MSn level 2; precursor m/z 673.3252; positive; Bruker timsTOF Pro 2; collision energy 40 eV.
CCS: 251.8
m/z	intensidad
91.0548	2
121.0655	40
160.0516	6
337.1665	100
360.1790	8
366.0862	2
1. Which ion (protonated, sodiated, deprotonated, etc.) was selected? [2M+H]+
2. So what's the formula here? C19H20N4O2
3. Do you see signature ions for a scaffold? 91.0548 = benzyl/tropylium
4. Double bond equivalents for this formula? 12
5. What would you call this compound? N-cyclopropyl-N-[(2-methoxyphenyl)methyl]-3-methyl-3H-imidazo[4,5-b]pyridine-6-carboxamide
6. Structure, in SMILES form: c1ccc(OC)c(CN(C(=O)c2cnc3c(c2)ncn3C)C2CC2)c1
